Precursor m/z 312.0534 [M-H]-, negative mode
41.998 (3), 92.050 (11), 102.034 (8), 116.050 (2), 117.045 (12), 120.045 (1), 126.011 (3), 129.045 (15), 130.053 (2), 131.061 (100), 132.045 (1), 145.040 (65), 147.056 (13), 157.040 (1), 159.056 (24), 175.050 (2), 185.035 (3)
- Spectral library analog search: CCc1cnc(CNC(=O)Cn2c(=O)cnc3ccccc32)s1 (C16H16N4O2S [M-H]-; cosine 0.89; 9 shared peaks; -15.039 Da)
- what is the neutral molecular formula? C16H12ClN3O2
- Which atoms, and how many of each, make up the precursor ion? C16H11ClN3O2-
- Enter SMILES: O=C(Cn1c(=O)cnc2ccccc21)Nc1ccc(Cl)cc1
- Which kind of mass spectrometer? Orbitrap ID-X
- Energy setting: 60% (normalized)
